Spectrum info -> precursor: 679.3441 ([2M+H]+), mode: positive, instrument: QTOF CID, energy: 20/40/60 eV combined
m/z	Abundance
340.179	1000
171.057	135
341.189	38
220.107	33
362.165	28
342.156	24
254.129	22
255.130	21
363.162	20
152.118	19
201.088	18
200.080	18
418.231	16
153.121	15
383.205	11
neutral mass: 339.1695
precursor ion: C36H43N10O4+
fragments: 340.179 C18H22N5O2+; 171.057 C10H7N2O+
formula: C18H21N5O2
rdbe: 11
groups: amide, urea, benzene ring, piperidine, pyrazole
smiles: O=C(c1ccn(-c2ccccc2)n1)N1CCC(N2CCNC2=O)CC1
